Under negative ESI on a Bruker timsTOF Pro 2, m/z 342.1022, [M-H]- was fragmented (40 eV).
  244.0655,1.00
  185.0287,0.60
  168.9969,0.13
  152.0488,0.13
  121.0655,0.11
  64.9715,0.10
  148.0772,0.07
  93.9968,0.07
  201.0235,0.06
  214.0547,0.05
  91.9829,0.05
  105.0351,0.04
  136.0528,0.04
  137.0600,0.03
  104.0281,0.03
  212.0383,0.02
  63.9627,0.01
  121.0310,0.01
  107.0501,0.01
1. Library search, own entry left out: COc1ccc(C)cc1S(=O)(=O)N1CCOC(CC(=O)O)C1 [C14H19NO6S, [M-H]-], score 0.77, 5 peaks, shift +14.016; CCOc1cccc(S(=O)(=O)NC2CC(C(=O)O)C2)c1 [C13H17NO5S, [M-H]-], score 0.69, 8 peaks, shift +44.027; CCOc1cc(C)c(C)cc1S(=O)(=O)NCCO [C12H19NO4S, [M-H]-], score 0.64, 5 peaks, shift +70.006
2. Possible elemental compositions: C15H19ClFN3O3 (-1.2 ppm), C15H21NO6S (+1.5 ppm), C13H19Cl2N7 (+4.6 ppm), C15H22ClN3O2S (-7.7 ppm), C14H14ClN9 (+9.9 ppm); 70 CHNOPSFCl formulas within 10 ppm
3. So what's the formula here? C15H21NO6S
4. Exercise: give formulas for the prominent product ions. 244.0655 C10H14NO4S-, 185.0287 C8H9O3S-, 168.9969 C7H5O3S-, 121.0655 C8H9O-, 64.9715 HO2S-
5. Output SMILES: C1(N(C)S(=O)(=O)c2cc(COC)ccc2OC)CC(C(=O)O)C1
